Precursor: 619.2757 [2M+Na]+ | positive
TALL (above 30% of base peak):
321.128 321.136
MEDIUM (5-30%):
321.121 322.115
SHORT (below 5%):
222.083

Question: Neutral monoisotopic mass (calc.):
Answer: 298.1430
Question: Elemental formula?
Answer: C16H18N4O2
Question: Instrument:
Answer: Bruker timsTOF Pro 2
Question: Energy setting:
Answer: stepped 20/40/60 eV
Question: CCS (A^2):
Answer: 235.2
